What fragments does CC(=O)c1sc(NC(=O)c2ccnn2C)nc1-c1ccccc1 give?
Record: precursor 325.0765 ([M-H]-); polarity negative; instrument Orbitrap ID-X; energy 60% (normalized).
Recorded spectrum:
41.998; 6 | 54.034; 29 | 57.975; 2 | 70.995; 4 | 81.045; 20 | 107.024; 8 | 149.046; 100 | 175.021; 3 | 183.056; 9 | 216.035; 3 | 325.076; 5.
